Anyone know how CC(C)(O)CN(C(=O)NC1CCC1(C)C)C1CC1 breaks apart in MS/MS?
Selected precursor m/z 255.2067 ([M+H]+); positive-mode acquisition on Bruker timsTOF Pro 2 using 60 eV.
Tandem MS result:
Peak m/z & INTENSITY & label \\
67.0545 & 8 & C5H7+ \\
68.0492 & 6 & C4H6N+ \\
70.0658 & 18 & C4H8N+ \\
72.0820 & 2 & C4H10N+ \\
77.0401 & 6 &  \\
79.0552 & 6 & C6H7+ \\
80.0509 & 7 & C5H6N+ \\
81.0707 & 2 & C6H9+ \\
82.0659 & 100 & C5H8N+ \\
84.0817 & 2 & C5H10N+ \\
91.0546 & 6 & C7H7+ \\
94.0656 & 4 & C6H8N+ \\
96.0807 & 7 & C6H10N+ \\
97.0890 & 5 & C6H11N+ \\
112.1126 & 30 & C7H14N+ \\
